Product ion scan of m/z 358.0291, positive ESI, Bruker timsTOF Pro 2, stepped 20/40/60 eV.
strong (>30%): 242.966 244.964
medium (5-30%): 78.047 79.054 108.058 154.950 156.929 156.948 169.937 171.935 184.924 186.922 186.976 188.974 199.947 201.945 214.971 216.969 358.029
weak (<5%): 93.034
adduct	[M+H]+
formula	C14H16BrNO5
smiles	COc1cc(C(=O)N2CCCC2C(=O)O)cc(OC)c1Br
